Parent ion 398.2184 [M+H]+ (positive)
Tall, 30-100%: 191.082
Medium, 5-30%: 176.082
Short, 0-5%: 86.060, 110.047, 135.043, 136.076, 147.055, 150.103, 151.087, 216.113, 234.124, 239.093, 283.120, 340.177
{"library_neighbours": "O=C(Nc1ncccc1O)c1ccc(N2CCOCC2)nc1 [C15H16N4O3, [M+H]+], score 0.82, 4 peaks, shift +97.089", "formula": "C21H27N5O3", "fragments": "191.082 C10H11N2O2+; 176.082 C9H10N3O+; 151.087 C8H11N2O+; 86.060 C4H8NO+", "smiles": "O1C(C)CN(c2ccc(NC(=O)c3ccc(N4CCOCC4)nc3)cn2)CC1C", "instrument": "Orbitrap ID-X", "collision_energy": "NCE 60%"}
